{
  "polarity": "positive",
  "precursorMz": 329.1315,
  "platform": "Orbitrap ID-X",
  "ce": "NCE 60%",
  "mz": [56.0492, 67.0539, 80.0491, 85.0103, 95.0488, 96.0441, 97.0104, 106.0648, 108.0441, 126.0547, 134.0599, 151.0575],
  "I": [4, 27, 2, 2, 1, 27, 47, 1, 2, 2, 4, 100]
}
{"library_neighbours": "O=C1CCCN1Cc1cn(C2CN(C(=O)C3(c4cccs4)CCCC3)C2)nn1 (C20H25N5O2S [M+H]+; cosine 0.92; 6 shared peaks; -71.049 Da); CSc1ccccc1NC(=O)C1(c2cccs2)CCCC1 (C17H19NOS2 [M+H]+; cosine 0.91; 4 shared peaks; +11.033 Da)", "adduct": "[M+H]+", "formula": "C18H20N2O2S", "precursor_ion": "C18H21N2O2S+", "fragments": "151.0575 C9H11S+, 97.0104 C5H5S+, 96.0441 C5H6NO+", "smiles": "O=C(N1CC(Oc2cccnc2)C1)C1(c2cccs2)CCCC1"}
